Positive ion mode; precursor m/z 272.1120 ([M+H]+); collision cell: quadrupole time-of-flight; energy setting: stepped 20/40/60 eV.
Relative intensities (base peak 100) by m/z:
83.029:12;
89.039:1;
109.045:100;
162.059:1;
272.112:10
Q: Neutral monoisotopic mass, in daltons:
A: 271.1042
Q: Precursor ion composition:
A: C13H19FNO2S+
Q: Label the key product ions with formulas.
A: 109.045 C7H6F+
Q: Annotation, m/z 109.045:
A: C7H6F+
Q: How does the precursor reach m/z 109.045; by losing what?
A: C6H13NO2S
Q: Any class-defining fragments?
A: 109.045 = fluorobenzyl
Q: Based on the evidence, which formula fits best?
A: C13H18FNO2S
Q: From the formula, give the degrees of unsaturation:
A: 5
Q: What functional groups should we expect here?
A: sulfone, tertiary amine, benzene ring, aryl fluoride
Q: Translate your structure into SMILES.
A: CCN(Cc1ccccc1F)C1CCS(=O)(=O)C1
